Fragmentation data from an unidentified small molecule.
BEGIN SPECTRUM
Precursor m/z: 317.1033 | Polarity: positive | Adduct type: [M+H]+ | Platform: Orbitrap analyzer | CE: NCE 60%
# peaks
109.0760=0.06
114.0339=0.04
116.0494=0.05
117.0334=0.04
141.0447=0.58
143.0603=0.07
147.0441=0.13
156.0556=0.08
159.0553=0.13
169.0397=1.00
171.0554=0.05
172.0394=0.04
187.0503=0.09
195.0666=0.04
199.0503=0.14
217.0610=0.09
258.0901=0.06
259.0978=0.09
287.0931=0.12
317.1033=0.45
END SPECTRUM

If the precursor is [M+H]+, then M = 317.1033 - 1.0073 = 316.0960 Da.
Even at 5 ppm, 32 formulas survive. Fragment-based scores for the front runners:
C18H12N4O2 0.0 ppm, 97%
C9H14FN8O2P -0.4 ppm, 97%
C15H13FN4O3 -3.6 ppm, 91%
C11H9FN10O +4.9 ppm, 79%
Tie-break: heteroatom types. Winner C18H12N4O2 (0.0 ppm, RDBE 15); runner-up C9H14FN8O2P needs more element kinds.
Fragment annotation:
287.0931 C17H11N4O+, loss of formaldehyde (CH2O)
259.0978 C16H11N4+, loss of C2H2O2
195.0666 C11H7N4+, loss of C7H6O2
Structural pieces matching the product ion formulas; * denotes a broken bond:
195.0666 *c1ccnc2nc(-c3ccccc3)nn12
The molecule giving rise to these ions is c1ccc(-c2nc3nccc(-c4ccc5c(c4)OCO5)n3n2)cc1 (C18H12N4O2).
